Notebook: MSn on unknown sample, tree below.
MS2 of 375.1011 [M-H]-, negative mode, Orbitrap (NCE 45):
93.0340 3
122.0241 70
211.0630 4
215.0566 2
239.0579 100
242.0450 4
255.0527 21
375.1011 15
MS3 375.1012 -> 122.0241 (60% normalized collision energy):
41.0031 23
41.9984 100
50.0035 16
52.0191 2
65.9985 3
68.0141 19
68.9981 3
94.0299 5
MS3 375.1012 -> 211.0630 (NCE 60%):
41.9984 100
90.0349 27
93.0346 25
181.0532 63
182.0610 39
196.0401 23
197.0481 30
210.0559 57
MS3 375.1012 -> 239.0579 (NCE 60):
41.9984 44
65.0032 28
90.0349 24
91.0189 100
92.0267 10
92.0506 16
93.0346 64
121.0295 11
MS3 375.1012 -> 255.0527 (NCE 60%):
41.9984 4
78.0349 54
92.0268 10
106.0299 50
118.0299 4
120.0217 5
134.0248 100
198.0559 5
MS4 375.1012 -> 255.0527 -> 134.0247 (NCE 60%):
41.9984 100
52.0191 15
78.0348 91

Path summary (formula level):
C18H19N2O5S- -(C12H15NO3S)-> C6H4NO2-
C18H19N2O5S- -(C4H10NO2S)-> C14H9NO3-
Formula: C18H20N2O5S
Smiles: CCN(CC)S(=O)(=O)c1ccc(NC(=O)c2ccc3c(c2)OCO3)cc1
